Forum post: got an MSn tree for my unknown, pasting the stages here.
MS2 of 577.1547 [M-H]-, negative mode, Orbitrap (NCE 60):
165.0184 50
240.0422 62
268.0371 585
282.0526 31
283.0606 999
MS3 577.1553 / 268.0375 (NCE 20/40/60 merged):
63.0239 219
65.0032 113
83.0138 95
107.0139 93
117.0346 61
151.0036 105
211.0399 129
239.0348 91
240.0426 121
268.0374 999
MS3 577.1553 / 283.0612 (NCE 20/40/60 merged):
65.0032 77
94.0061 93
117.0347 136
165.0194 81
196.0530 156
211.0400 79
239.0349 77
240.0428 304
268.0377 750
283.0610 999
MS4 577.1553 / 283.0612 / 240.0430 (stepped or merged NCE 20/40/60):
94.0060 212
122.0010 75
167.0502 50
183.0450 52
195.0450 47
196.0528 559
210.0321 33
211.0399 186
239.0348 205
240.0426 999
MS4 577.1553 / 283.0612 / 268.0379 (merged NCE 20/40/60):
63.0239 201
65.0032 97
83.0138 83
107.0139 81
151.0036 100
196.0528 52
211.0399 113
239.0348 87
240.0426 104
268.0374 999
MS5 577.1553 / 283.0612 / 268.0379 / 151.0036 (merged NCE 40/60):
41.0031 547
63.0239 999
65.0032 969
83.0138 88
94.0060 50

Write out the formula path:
C27H29O14-, minus C12H21O9 gives C15H8O5-
C27H29O14-, minus C11H18O9 gives C16H11O5-, minus C2H3O gives C14H8O4-
C27H29O14-, minus C11H18O9 gives C16H11O5-, minus CH3 gives C15H8O5-
FORMULA: C27H30O14
NP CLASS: Shikimates and Phenylpropanoids; Flavonoids; Flavones
NAME: Yuankanin
SMILES: COc1cc(OC2OC(COC3OCC(O)C(O)C3O)C(O)C(O)C2O)c2c(=O)cc(-c3ccc(O)cc3)oc2c1
REPORTED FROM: Daphne pedunculata, Daphne gnidium, Daphne feddei, Daphne esquirolii and 1 more
